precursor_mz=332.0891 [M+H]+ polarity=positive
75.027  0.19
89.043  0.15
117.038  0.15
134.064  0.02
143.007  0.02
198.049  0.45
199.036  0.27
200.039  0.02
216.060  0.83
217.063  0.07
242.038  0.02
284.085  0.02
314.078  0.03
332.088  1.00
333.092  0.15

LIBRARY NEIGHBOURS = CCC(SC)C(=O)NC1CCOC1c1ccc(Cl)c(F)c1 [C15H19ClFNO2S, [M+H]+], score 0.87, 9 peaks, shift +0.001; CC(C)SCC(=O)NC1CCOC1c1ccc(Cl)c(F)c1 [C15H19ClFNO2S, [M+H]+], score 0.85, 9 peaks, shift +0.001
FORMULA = C15H19ClFNO2S
RDBE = 6
GROUPS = amide; thioether; benzene ring; aryl fluoride; aryl chloride
SMILES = CSC(C)CC(=O)NC1CCOC1c1ccc(Cl)c(F)c1
NAME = rac-N-[(2R,3S)-2-(4-chloro-3-fluorophenyl)oxolan-3-yl]-3-(methylsulfanyl)butanamide
INSTRUMENT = Bruker timsTOF Pro 2
COLLISION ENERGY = 20 eV
